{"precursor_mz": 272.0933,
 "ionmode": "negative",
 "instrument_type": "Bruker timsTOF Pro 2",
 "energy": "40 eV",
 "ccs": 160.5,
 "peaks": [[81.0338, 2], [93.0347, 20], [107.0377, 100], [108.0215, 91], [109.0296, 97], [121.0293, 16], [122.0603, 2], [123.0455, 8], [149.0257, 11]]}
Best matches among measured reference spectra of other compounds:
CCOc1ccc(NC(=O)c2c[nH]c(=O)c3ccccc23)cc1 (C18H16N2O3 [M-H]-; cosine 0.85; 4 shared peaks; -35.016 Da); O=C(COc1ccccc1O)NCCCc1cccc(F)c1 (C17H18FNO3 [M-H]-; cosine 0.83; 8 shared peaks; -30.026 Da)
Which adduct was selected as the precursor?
[M-H]-
Candidate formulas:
C8H21ClN3O3P (-1.2 ppm), C15H15NO4 (+1.7 ppm), C8H12F5N5 (-2.6 ppm), C9H17F2NO6 (-6.7 ppm); 25 CHNOPSFCl formulas within 10 ppm
What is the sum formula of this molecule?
C15H15NO4
Which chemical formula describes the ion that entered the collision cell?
C15H14NO4-
Structure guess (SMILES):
COc1ccccc1NC(=O)COc1ccccc1O
